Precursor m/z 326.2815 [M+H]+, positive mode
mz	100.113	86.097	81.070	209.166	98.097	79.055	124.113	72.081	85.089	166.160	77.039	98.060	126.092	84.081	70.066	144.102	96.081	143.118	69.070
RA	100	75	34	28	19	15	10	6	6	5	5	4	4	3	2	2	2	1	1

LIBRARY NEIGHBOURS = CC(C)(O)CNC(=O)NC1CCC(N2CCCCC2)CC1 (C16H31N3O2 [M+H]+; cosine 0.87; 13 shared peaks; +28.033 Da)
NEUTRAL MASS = 325.2729
FORMULA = C18H35N3O2
SMILES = CCN(CC(C)(C)O)C(=O)NC1CCC(N2CCCCC2)CC1
INSTRUMENT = Bruker timsTOF Pro 2
COLLISION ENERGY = 60 eV
